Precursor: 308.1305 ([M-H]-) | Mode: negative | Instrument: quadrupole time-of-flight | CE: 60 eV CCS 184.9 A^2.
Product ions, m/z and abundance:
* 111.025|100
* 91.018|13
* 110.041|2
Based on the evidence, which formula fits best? C16H20FNO4
Structure, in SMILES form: c1(F)ccc(OC(C)(C)C(=O)N2CCCC(C(=O)O)C2)cc1
